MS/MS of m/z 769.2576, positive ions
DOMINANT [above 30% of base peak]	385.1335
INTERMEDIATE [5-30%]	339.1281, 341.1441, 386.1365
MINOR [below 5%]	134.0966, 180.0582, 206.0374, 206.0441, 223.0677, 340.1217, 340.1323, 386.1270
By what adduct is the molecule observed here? [2M+H]+
How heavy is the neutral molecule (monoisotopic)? 384.1256
Elemental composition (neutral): C19H20N4O3S
What's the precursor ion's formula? C38H41N8O6S2+
Can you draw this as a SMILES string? Cc1cc(C)cc(C(NC(=O)c2sc(-c3cnn(C)c3)nc2C)C(=O)O)c1
Which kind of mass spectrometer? Bruker timsTOF Pro 2
CE: stepped 20/40/60 eV
Collision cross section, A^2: 287.8
